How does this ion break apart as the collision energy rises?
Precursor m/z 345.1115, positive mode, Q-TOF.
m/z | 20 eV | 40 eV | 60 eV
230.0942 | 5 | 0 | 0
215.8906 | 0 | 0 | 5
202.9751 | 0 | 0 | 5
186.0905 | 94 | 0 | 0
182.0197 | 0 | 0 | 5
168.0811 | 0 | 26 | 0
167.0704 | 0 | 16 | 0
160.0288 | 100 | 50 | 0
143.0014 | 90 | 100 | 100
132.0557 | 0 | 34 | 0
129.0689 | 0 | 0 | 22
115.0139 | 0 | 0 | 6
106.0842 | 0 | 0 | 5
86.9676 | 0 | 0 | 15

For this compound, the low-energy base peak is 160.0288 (C5H7ClN3O+) and the high-energy base peak is 143.0014 (C5H4ClN2O+).
adduct	[M+H]+
fragments	186.0905 C12H12NO+, 168.0811 C12H10N+, 160.0288 C5H7ClN3O+, 143.0014 C5H4ClN2O+, 129.0689 C10H9+
formula	C17H17ClN4O2
smiles	Cn1cc(Cl)c(C(=O)NC2(c3cccc(C#N)c3)CCOCC2)n1
